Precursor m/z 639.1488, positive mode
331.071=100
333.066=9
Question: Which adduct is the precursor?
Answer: [2M+Na]+
Question: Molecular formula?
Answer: C12H15F3N2O2S
Question: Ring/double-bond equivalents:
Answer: 5
Question: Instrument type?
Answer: Bruker timsTOF Pro 2
Question: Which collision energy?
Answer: 40 eV
Question: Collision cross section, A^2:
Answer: 235.6
